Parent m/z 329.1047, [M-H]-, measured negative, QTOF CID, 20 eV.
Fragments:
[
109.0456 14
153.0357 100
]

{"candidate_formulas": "C12H20F2O8 (-2.0 ppm), C16H15FN4O3 (-2.6 ppm), C12H19FN6S2 (+7.0 ppm), C10H17F3N4O5 (-9.5 ppm), C7H11F5N10 (+9.5 ppm); 66 CHNOPSFCl formulas within 10 ppm", "formula": "C16H15FN4O3", "precursor_ion": "C16H14FN4O3-", "smiles": "Cc1cc(F)ccc1C(=O)OCCc1c(C)[nH]c2ncnn2c1=O"}
